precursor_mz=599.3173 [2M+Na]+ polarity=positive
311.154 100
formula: C17H21FN2O
precursor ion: C34H42F2N4NaO2+
rdbe: 8
instrument: Bruker timsTOF Pro 2
collision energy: 40 eV
ccs: 243.1
